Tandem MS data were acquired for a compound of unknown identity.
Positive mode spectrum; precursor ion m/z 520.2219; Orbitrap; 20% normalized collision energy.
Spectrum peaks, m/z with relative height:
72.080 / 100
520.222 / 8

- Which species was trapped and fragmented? [M+H]+
- Formula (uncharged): C27H30ClN7O2
- Candidate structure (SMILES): C=CC(=O)Nc1cc(Nc2ncc(Cl)c(-c3c[nH]c4ccccc34)n2)c(OC)cc1N(C)CCN(C)C
- Proper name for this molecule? Mutant EGFR inhibitor
